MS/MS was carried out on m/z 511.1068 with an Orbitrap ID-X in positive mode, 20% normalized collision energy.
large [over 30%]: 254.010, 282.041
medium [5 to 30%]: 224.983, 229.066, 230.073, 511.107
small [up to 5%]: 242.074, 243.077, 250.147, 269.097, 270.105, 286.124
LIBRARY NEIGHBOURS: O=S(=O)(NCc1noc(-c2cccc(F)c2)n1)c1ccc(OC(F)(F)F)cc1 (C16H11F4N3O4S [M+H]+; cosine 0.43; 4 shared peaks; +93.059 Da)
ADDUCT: [M+H]+
FORMULA: C24H22ClF3N2O3S
FRAGMENTS: 282.041 C10H11F3NO3S+; 254.010 C8H7F3NO3S+; 230.073 C14H13ClN+
GROUPS: aniline nitrogen, sulfonamide, benzene ring, trifluoromethyl, aryl chloride
NAME: RTC-5
SMILES: c1cccc2c1CCc1ccc(Cl)cc1N2CCCNS(=O)(=O)c1ccc(OC(F)(F)F)cc1
